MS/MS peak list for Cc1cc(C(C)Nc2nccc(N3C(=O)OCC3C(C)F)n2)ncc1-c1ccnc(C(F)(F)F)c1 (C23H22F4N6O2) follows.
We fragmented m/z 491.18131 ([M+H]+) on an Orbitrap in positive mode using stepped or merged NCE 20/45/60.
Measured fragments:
WEAK (0-5%):
146.07111, 148.07424
MEDIUM (5-30%):
110.07115, 163.09778, 227.09415, 491.18140
STRONG (30-100%):
265.09499
